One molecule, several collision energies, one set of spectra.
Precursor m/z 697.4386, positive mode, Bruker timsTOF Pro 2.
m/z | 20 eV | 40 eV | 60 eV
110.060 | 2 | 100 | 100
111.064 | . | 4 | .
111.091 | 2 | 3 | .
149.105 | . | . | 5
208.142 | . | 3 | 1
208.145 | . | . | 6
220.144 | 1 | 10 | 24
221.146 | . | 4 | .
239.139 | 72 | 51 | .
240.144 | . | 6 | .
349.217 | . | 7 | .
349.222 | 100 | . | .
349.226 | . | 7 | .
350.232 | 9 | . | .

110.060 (C6H8NO+) becomes the base peak at high energy, while 349.222 (C18H29N4O3+) holds that role at low energy.
What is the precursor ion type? [2M+H]+
Molecular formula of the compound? C18H28N4O3
What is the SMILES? Cc1nn(C)c(C)c1C1C(CNC(=O)COCC2CC2)CC(=O)N1C
